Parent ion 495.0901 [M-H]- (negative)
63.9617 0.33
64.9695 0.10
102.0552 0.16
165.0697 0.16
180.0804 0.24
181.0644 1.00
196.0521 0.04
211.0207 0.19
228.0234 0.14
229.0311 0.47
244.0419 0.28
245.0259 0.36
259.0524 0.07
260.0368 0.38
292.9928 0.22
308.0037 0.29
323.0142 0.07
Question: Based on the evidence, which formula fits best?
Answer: C21H24N2O8S2
Question: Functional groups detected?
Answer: carboxylic acid, sulfonamide, benzene ring
Question: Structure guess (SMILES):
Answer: CCC(NS(=O)(=O)c1ccc2c(c1)Cc1cc(S(=O)(=O)NC(CC)C(=O)O)ccc1-2)C(=O)O
Question: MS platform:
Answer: Orbitrap ID-X
Question: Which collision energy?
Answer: 60% (normalized)
